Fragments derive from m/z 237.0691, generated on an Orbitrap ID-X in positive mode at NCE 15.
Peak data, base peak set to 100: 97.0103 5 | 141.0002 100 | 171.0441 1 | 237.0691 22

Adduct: [M+H]+
Candidate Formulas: C11H12N2O2S (-0.5 ppm), C11H9F5 (-2.6 ppm), C6H12F4N2OS (+5.0 ppm); 10 CHNOPSFCl formulas within 5 ppm
Formula: C11H12N2O2S
Fragments: 141.0002 C6H5O2S+; 97.0103 C5H5S+
Groups: carboxylic acid, thiophene, pyrazole
Smiles: Cc1cc(C)n(Cc2ccc(C(=O)O)s2)n1
